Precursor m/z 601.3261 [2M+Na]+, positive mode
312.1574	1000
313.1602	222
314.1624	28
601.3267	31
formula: C17H23NO3
instrument: Bruker timsTOF Pro 2
collision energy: 20 eV
ccs: 246.2
